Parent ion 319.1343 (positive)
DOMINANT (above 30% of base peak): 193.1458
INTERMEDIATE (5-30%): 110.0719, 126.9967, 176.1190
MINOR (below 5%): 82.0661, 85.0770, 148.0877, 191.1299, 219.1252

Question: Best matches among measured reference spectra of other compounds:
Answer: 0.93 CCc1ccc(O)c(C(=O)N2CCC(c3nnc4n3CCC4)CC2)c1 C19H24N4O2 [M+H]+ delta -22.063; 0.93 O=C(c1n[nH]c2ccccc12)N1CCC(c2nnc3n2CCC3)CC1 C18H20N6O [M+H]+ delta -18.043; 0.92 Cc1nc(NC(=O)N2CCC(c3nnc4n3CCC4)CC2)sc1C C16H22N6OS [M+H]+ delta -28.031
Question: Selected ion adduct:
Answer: [M+H]+
Question: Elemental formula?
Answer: C14H18N6OS
Question: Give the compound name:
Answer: 4-{5H,6H,7H-pyrrolo[2,1-c][1,2,4]triazol-3-yl}-N-(1,3-thiazol-2-yl)piperidine-1-carboxamide
Question: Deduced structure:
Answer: C(=O)(Nc1nccs1)N1CCC(c2nnc3n2CCC3)CC1
Question: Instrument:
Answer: Bruker timsTOF Pro 2
Question: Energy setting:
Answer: stepped 20/40/60 eV
Question: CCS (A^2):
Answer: 171.0
